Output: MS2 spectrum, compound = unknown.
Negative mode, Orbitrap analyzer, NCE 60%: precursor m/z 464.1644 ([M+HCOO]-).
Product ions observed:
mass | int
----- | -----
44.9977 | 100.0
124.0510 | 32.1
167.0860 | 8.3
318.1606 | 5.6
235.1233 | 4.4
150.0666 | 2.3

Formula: C24H25N3O2S
Groups: amide, thioether, benzene ring, pyrimidine
Smiles: C(CNC(=O)CC1CSc2ncc(C)c(=O)n21)C(c1ccccc1)c1ccccc1
